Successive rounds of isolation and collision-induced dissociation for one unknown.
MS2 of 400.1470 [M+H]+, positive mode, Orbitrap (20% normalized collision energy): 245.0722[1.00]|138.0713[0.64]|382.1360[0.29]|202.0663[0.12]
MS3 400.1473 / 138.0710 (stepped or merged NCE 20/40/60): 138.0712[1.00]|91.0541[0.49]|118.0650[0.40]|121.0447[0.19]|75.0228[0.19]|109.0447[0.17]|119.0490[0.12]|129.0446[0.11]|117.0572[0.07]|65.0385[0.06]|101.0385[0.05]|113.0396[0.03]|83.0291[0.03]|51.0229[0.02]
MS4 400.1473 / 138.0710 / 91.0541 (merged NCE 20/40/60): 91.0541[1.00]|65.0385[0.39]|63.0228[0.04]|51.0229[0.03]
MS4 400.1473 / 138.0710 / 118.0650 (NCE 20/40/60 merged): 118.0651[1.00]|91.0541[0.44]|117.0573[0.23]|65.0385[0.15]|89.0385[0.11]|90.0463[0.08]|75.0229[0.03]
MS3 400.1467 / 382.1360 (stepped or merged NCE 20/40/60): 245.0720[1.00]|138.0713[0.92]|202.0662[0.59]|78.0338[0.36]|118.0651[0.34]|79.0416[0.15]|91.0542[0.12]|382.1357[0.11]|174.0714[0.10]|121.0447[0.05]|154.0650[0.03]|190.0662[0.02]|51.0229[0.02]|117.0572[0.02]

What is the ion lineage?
C21H20F2N3O3+, minus C13H11FN2O3 gives C8H9FN+, minus CH2FN gives C7H7+
C21H20F2N3O3+, minus C13H11FN2O3 gives C8H9FN+, minus FH gives C8H8N+
C21H20F2N3O3+, minus H2O gives C21H18F2N3O2+
FORMULA	C21H19F2N3O3
SMILES	O=C(NCc1ccc(Oc2cccnc2)c(F)c1)NCC(O)c1ccc(F)cc1
